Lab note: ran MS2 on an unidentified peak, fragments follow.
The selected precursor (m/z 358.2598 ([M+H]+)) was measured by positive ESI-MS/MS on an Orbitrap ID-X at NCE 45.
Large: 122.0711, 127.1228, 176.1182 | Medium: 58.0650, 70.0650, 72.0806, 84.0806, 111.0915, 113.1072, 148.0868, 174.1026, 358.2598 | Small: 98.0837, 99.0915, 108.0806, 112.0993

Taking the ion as [M+H]+, the neutral mass is 358.2598 - 1.0073 = 357.2525 Da.
Candidates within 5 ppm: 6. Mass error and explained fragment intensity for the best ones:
C20H31N5O -0.9 ppm, 100%
C15H31F4N5 +2.7 ppm, 43%
C17H32FN5O2 -4.1 ppm, 78%
Fragment-based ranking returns C20H31N5O; error = -0.9 ppm, RDBE = 8.
Fragment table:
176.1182 C10H14N3+, loss of C10H18N2O
127.1228 C7H15N2+, loss of C13H17N3O
122.0711 C6H8N3+, loss of C14H24N2O
84.0806 C5H10N+, loss of C15H22N4O; tetrahydropyridinium (piperidine type)
70.0650 C4H8N+, loss of C16H24N4O
Likely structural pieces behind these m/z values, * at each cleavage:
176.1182 *C1CCN(c2cncc(C)n2)CC1
127.1228 *CN1CCN(CC)CC1
The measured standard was 2-(4-{[4-(4-ethylpiperazin-1-yl)but-2-yn-1-yl]oxy}piperidin-1-yl)-6-methylpyrazine (C20H31N5O), SMILES CCN1CCN(CC#CCOC2CCN(c3cncc(C)n3)CC2)CC1.
